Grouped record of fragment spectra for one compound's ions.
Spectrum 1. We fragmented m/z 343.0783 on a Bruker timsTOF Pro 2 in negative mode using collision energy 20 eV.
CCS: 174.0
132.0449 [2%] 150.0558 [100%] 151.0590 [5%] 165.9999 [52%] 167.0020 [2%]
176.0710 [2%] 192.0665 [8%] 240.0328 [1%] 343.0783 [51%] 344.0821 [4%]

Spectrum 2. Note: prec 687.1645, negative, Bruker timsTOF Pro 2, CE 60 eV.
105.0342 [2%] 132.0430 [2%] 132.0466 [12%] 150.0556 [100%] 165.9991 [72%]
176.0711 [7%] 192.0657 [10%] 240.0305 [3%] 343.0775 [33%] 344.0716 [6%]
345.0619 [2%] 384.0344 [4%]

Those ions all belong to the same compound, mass 344.0856 from 343.0783 as [M-H]-; 344.0859 from 687.1645 as [2M-H]-.
Which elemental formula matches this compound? C14H20N2O4S2
Interpreted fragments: from the [M-H]- precursor, 165.9999 C4H8NO2S2-; 150.0558 C8H8NO2-
Give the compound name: 2-hydroxy-4-methyl-N-[2-(thiomorpholine-4-sulfonyl)ethyl]benzamide
What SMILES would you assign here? Cc1ccc(C(=O)NCCS(=O)(=O)N2CCSCC2)c(O)c1
